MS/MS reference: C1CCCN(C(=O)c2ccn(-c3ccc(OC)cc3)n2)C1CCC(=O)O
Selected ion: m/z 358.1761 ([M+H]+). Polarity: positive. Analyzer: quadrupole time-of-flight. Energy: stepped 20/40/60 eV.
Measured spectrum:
(129.046, 2)
(130.053, 8)
(140.108, 4)
(141.046, 3)
(142.053, 9)
(158.048, 18)
(201.068, 100)
(340.166, 3)
(358.177, 25)
